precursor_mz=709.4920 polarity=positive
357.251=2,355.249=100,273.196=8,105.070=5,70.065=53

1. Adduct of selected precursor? [2M+H]+
2. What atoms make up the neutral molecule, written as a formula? C21H30N4O
3. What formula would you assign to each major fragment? 355.249 C21H31N4O+; 273.196 C17H25N2O+; 105.070 C8H9+; 70.065 C4H8N+
4. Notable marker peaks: 70.065 = pyrrolinium (proline/pyrrolidine immonium)
5. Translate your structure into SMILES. Cc1ccccc1C(CC(C)C)NC(=O)N1CCCC1c1cnn(C)c1
6. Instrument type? Bruker timsTOF Pro 2
7. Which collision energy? 20/40/60 eV combined
8. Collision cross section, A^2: 270.9
